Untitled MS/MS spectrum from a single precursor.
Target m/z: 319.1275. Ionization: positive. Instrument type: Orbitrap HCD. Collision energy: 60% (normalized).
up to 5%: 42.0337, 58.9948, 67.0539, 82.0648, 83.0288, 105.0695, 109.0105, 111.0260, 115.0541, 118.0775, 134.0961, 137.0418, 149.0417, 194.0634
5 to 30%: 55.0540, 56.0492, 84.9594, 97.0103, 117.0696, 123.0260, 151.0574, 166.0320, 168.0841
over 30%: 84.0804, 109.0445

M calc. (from [M+H]+): 319.1275 - 1.0073 = 318.1202 Da
Taking C17H19FN2OS from the 25 candidates at 5 ppm (0.0 ppm error, RDBE 9).
The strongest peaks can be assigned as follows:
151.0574 C9H11S+, loss of C8H9FN2O
109.0445 C7H6F+, loss of C10H14N2OS; fluorobenzyl
97.0103 C5H5S+, loss of C12H15FN2O
84.0804 C5H10N+, loss of C12H10FNOS; tetrahydropyridinium (piperidine type)
56.0492 C3H6N+, loss of C14H14FNOS
Parts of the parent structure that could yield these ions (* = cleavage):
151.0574 *CCC(CC*)c1cccs1
109.0445 *Cc1ccc(F)cc1
97.0103 *C(*)c1cccs1
84.0804 *C1CCN(*)CC1
Verdict: O=C(NCc1ccc(F)cc1)N1CCC(c2cccs2)CC1 (formula C17H19FN2OS).
